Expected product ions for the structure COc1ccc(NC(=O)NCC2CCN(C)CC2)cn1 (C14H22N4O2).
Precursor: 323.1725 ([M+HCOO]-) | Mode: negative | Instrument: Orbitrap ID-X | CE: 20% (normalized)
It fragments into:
44.998 = 100
108.033 = 6
123.056 = 43
277.167 = 71
